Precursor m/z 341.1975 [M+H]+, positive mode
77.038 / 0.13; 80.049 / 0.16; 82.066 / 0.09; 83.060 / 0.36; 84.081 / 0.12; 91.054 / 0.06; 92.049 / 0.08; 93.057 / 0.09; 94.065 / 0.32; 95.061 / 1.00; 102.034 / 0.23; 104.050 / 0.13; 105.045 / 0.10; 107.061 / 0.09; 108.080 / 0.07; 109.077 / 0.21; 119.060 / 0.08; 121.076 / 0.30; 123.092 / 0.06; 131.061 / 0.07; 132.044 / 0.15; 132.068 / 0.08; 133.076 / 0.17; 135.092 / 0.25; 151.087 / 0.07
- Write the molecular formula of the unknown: C19H24N4O2
- Which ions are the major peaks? 135.092 C8H11N2+; 133.076 C8H9N2+; 121.076 C7H9N2+; 109.077 C6H9N2+; 102.034 C7H4N+; 95.061 C5H7N2+; 94.065 C6H8N+; 83.060 C4H7N2+
- Functional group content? alcohol, tertiary amine, nitrile, benzene ring, pyrrolidine, pyrazole
- Molecular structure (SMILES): Cn1cc(C2CN(CCCOc3ccc(C#N)cc3)CC2CO)cn1
- Which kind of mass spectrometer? Bruker timsTOF Pro 2
- Collision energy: 60 eV
- Collision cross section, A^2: 191.5
